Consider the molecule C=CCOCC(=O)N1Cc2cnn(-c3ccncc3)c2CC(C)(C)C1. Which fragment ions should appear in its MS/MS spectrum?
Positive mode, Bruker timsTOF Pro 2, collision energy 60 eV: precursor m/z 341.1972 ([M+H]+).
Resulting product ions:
<mz>79.042 94.053 95.060 121.040 131.061 145.077 157.067 158.072 159.079 170.071 172.087 173.093 185.083 198.103 199.102 210.103 214.134 241.145 271.156</mz>
<int>41.8 15.5 23.9 26.3 100.0 21.2 17.7 68.9 20.8 23.4 36.8 25.1 19.7 19.9 16.9 17.8 17.5 91.2 17.9</int>
